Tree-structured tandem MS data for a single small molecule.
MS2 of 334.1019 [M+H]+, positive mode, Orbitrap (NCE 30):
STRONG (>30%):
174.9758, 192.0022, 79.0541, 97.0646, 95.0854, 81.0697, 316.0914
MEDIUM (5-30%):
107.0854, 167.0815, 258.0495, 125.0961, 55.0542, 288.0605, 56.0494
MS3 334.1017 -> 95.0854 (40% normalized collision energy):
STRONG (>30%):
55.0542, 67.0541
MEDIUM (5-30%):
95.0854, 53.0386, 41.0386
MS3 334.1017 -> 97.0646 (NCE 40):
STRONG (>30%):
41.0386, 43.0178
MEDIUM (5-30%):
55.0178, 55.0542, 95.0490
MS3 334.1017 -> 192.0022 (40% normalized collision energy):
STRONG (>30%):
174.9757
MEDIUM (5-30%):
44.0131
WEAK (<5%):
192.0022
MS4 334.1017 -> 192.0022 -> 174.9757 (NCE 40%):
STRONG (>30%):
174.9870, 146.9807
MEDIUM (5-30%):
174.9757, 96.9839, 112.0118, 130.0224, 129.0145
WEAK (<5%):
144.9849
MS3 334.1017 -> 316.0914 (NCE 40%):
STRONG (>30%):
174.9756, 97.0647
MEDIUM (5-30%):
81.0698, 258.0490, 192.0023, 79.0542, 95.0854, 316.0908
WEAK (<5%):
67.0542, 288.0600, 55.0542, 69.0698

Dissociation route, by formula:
C15H19ClF2NO3+ -(C8H8ClF2NO3)-> C7H11+
C15H19ClF2NO3+ -(C9H10ClF2NO2)-> C6H9O+
C15H19ClF2NO3+ -(C8H14O2)-> C7H5ClF2NO+ -(H3N)-> C7H2ClF2O+
C15H19ClF2NO3+ -(H2O)-> C15H17ClF2NO2+
{"formula": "C15H18ClF2NO3", "smiles": "c1(F)cc(Cl)c(C(=O)NC(CCO)C2CCOCC2)cc1F"}
